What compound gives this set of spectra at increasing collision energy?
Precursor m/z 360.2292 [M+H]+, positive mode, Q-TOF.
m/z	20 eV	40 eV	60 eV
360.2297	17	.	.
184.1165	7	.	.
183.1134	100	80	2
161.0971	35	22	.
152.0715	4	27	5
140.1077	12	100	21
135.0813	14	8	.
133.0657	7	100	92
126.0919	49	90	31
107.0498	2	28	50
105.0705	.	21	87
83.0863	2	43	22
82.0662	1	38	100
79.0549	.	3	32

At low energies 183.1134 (C9H15N2O2+) dominates the spectrum; 82.0662 (C5H8N+) does so at high energies.
{"fragments": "183.1134 C9H15N2O2+, 161.0971 C11H13O+, 152.0715 C8H10NO2+, 140.1077 C8H14NO+, 135.0813 C9H11O+, 133.0657 C9H9O+, 126.0919 C7H12NO+, 107.0498 C7H7O+", "formula": "C20H29N3O3", "smiles": "c1cc(OCC)ccc1C1CC1NC(=O)N1CCC(CC(=O)NC)CC1", "name": "N-[(1R,2S)-2-(4-ethoxyphenyl)cyclopropyl]-4-[(methylcarbamoyl)methyl]piperidine-1-carboxamide"}
